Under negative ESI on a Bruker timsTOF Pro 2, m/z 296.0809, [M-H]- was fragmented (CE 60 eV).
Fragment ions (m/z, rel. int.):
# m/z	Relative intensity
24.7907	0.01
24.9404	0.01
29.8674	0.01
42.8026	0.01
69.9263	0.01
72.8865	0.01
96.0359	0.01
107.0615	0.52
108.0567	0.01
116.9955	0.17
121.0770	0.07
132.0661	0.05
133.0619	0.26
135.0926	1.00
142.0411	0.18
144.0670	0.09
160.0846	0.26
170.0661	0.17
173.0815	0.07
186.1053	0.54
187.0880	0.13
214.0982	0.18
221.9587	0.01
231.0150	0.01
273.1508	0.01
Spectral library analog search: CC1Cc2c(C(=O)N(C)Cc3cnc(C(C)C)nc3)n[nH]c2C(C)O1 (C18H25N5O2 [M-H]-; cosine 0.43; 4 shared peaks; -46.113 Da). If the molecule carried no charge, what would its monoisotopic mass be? 297.0880. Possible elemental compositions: C13H16ClN3O3 (+0.5 ppm), C12H8FN9 (-1.7 ppm), C10H17ClFN3O4 (-3.3 ppm); 35 CHNOPSFCl formulas within 10 ppm. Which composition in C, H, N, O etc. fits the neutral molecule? C13H16ClN3O3. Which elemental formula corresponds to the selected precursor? C13H15ClN3O3-. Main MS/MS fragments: 214.0982 C12H12N3O-; 142.0411 C8H4N3-; 107.0615 C6H7N2-. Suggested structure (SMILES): CC(C)c1ncc(Cl)c(C(=O)N2CCCC2C(=O)O)n1.
